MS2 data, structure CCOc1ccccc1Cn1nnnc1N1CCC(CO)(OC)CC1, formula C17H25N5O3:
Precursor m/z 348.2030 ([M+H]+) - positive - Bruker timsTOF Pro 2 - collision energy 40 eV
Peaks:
77.0392  39 [C6H5+]
79.0547  35 [C6H7+]
91.0546  1000 [C7H7+]
105.0705  36 [C8H9+]
107.0496  218 [C7H7O+]
107.0860  239 [C8H11+]
115.0549  37 [C9H7+]
117.0704  74 [C9H9+]
135.0808  868 [C9H11O+]
Collision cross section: 178.8
